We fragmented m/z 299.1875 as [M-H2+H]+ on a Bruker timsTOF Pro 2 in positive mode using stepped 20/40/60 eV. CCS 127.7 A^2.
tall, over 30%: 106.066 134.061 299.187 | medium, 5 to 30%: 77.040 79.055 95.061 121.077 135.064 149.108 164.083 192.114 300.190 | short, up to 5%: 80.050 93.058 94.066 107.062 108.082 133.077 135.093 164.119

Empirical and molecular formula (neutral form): C17H24N4O. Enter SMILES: CC(C)n1cc(CNC2CC(C)(C)Oc3ccccc32)nn1.
